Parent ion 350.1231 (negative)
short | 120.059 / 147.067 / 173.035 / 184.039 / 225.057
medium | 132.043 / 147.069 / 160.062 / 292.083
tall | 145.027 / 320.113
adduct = [M-H]-
candidate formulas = C16H16F3N5O (-0.9 ppm), C13H18ClN9O (-5.4 ppm), C14H22FNO8 (-7.3 ppm), C17H25Cl2F2N (-8.1 ppm), C13H19F6NO3 (+9.9 ppm); 67 CHNOPSFCl formulas within 10 ppm
formula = C16H16F3N5O
precursor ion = C16H15F3N5O-
fragments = 320.113 C15H13F3N5-, 292.083 C13H9F3N5-, 184.039 C9H5F3N-, 160.062 C7H6N5-, 147.067 C7H7N4-, 145.027 C7H4F3-
neutral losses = CH2O (formaldehyde) to 320.113
rdbe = 10
smiles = CCn1cnc2c(NC(CO)c3cccc(C(F)(F)F)c3)ncnc21
instrument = Bruker timsTOF Pro 2
collision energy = 40 eV
ccs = 183.3
